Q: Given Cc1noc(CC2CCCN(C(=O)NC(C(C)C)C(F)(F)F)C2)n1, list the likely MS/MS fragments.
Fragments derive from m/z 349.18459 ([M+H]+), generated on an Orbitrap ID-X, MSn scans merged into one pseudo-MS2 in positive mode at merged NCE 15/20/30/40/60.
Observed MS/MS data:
s [30-100%]: 208.10817 [C10H14N3O2+]. m [5-30%]: 53.03862 [C4H5+]; 79.05419 [C6H7+]; 81.06981 [C6H9+]; 83.02392 [C3H3N2O+]; 96.06816 [C5H8N2+]; 96.08070 [C6H10N+]; 124.07562 [C7H10NO+]; 349.18424 [C15H24F3N4O2+]. w [0-5%]: 55.01786 [C3H3O+]; 70.06505 [C4H8N+]; 182.12886 [C9H16N3O+].
